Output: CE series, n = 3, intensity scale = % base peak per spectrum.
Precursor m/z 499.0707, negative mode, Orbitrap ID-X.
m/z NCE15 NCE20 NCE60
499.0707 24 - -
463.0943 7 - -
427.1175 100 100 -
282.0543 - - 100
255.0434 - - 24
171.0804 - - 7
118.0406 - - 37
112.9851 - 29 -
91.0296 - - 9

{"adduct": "[M+Cl]-", "fragments": "427.1175 C22H16ClN8-, 255.0434 C13H8ClN4-, 118.0406 C6H4N3-", "formula": "C22H18Cl2N8", "class": "Pyrimidines and pyrimidine derivatives", "smiles": "Cc1cnc(-c2cnc(NCCNc3ccc(C#N)cn3)nc2-c2ccc(Cl)cc2Cl)[nH]1"}
